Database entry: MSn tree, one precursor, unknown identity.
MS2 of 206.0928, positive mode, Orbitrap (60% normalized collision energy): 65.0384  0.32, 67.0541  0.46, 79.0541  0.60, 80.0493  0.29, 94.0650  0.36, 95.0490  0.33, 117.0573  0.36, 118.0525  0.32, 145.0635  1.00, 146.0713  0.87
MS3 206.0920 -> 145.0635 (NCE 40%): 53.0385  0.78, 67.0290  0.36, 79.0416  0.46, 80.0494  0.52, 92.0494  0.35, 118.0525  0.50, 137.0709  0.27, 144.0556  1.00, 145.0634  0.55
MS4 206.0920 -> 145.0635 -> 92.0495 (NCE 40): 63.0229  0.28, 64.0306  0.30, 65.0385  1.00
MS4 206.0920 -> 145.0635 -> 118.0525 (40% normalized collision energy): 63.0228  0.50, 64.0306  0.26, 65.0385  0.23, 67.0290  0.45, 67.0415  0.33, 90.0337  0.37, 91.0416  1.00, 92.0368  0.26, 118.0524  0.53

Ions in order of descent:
C10H12N3O2+ -(C2H5O2)-> C8H7N3+ -(CHN)-> C7H6N2+
Adduct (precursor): [M+H]+. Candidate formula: C10H11N3O2. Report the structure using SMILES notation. OC(=O)c1cc2nccc(C(C)C)n2n1.
